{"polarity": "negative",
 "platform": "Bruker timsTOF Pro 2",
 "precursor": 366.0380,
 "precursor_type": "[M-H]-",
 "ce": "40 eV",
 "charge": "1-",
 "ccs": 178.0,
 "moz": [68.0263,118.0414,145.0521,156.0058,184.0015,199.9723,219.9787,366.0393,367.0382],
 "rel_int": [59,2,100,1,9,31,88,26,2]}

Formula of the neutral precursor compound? C15H9ClF3N5O. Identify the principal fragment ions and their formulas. 219.9787 C8H2ClF3NO-; 199.9723 C8HClF2NO-; 184.0015 C8HF3NO-; 145.0521 C7H5N4-; 68.0263 C2H2N3-. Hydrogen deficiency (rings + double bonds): 12. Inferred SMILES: O=C(Nc1ccc(Cl)c(C(F)(F)F)c1)c1ccnc(-n2cncn2)c1.
